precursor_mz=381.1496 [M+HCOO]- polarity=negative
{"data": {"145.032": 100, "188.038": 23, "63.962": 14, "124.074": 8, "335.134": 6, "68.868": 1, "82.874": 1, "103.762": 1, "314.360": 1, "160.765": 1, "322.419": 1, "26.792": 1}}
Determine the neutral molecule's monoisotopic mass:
336.1508
Formulas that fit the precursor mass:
C15H18F2N6O (+1.1 ppm), C17H24N2O3S (+1.9 ppm), C15H21FN6S (-5.5 ppm), C8H23F2N6O4P (+8.2 ppm); 50 CHNOPSFCl formulas within 10 ppm
What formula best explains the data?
C17H24N2O3S
Fragment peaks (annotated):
188.038 C7H10NO3S-, 145.032 C6H9O2S-, 63.962 O2S-
Structure, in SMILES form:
O=C(NCC1CCS(=O)(=O)CC1)N1CCC(c2ccccc2)C1
Instrument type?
Bruker timsTOF Pro 2
Which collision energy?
40 eV
Collision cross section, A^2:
208.3
